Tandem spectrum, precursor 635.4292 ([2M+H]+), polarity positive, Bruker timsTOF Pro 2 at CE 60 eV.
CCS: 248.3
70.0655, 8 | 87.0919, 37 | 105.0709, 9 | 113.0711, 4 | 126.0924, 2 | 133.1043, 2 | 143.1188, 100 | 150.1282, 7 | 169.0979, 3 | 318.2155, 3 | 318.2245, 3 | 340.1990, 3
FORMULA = C18H27N3O2
SMILES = CCC(=O)N1CCC(NC(=O)NCCCc2ccccc2C)C1
